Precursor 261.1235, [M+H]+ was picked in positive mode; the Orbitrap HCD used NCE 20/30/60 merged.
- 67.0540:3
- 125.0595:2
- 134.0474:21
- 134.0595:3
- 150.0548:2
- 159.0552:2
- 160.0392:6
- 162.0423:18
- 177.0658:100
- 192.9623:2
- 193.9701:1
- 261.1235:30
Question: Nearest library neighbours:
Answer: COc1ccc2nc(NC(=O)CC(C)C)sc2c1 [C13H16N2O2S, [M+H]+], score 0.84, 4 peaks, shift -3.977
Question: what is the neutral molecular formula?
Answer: C14H16N2O3
Question: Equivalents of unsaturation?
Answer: 8
Question: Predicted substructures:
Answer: alcohol, methoxy, benzene ring, pyrimidine
Question: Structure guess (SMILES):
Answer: COc1ccc2c(=O)n(CC3(O)CCC3)cnc2c1
